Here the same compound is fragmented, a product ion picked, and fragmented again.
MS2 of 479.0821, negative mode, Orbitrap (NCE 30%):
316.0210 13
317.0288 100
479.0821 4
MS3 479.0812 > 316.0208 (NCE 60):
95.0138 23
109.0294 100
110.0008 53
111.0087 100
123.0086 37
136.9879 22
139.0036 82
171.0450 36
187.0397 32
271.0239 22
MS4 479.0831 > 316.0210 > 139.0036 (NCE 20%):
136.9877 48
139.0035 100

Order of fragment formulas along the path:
C21H19O13- -(C6H11O5)-> C15H8O8-
Q: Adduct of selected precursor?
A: [M-H]-
Q: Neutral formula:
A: C21H20O13
Q: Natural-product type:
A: Shikimates and Phenylpropanoids; Flavonoids
Q: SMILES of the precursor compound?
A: O=c1c(O)c(-c2ccc(O)c(O)c2)oc2cc(OC3OC(CO)C(O)C(O)C3O)c(O)c(O)c12
Q: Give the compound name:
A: Quercetagitrin
